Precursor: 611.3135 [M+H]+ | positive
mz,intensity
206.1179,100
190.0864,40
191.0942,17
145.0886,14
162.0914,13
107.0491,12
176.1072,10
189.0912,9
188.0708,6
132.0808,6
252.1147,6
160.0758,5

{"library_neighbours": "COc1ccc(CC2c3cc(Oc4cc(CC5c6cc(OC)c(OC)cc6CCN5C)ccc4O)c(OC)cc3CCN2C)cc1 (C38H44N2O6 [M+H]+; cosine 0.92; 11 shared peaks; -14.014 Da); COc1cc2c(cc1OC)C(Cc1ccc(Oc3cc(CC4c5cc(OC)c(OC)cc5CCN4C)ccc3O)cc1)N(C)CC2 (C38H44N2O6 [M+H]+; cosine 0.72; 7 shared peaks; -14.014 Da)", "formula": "C37H42N2O6", "fragments": "206.1179 C12H16NO2+, 191.0942 C11H13NO2+, 190.0864 C11H12NO2+", "smiles": "Oc1ccc(CC2c3cc(OC)c(OC)cc3CCN2C)cc1Oc1cc2c(cc1OC)CCN(C)C2Cc1ccc(O)cc1", "name": "Liensinine", "main_family": "Nelumbonaceae", "instrument": "Orbitrap ID-X, MSn scans merged into one pseudo-MS2", "collision_energy": "merged NCE 20/40/45/60"}
